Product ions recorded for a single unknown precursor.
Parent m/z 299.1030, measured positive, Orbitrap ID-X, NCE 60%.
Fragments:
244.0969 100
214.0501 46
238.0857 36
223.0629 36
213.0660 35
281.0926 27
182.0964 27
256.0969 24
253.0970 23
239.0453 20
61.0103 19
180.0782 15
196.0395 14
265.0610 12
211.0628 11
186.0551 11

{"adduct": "[M+H]+", "formula": "C16H14N2O4", "smiles": "c1(=O)c2cc(C(C)C)ccc2oc2nc(N)c(C(=O)O)cc12", "name": "amlexanox"}
